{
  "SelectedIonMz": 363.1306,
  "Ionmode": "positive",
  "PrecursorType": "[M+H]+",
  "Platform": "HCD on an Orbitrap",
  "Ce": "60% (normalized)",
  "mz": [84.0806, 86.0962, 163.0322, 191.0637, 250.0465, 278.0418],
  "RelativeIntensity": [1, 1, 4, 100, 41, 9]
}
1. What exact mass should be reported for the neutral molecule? 362.1235
2. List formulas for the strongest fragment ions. 278.0418 C12H12N3OS2+, 250.0465 C11H12N3S2+, 191.0637 C10H11N2S+
3. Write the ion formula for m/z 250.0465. C11H12N3S2+
4. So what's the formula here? C17H22N4OS2
5. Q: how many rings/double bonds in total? 9
6. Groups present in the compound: amide, aniline nitrogen, thioether, piperidine, thiophene, pyrimidine
7. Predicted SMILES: Nc1nc(SCC(=O)N2CCCCC2)nc2sc3c(c12)CCCC3
